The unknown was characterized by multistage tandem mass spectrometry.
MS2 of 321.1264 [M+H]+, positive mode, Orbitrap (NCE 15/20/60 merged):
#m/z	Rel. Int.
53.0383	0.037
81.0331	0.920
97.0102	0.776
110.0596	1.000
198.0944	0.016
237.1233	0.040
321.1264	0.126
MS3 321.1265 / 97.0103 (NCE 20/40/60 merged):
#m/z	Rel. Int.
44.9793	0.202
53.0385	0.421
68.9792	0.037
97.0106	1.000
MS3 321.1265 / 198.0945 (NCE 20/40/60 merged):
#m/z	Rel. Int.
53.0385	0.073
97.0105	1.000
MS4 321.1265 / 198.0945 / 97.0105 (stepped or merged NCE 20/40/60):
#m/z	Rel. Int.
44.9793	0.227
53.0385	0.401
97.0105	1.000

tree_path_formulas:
C16H21N2O3S+, minus C11H16N2O3 gives C5H5S+
{"formula": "C16H20N2O3S", "smiles": "O=C(NC1CCOCC1)N(Cc1ccoc1)Cc1cccs1"}
